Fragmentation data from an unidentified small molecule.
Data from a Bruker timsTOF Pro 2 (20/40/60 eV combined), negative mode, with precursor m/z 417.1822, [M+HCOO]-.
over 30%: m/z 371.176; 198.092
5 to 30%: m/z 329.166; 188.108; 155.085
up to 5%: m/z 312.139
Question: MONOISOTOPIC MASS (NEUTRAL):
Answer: 372.1838
Question: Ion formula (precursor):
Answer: C25H25N2O4-
Question: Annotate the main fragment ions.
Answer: 371.176 C24H23N2O2-; 329.166 C22H21N2O-; 312.139 C22H18NO-; 198.092 C13H12NO-; 188.108 C12H14NO-
Question: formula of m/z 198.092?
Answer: C13H12NO-
Question: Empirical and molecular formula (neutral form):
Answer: C24H24N2O2
Question: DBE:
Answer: 14
Question: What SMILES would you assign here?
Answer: CC(=O)N1CCc2ccccc2C1CC(=O)NCc1ccc2ccccc2c1
